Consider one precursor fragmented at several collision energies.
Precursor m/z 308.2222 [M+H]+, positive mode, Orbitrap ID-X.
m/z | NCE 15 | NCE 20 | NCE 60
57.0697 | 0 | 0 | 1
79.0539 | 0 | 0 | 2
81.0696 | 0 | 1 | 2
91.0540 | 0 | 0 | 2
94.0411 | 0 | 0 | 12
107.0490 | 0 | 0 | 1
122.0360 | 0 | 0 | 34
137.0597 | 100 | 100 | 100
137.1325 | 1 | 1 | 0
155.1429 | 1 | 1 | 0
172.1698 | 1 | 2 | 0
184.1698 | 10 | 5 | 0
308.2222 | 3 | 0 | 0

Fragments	184.1698 C11H22NO+; 137.0597 C8H9O2+; 122.0360 C7H6O2+; 94.0411 C6H6O+
Formula	C18H29NO3
Smiles	C(CCCCC(=O)NCc1ccc(O)c(OC)c1)CC(C)C
Name	Dihydrocapsaicin
Main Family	Solanaceae
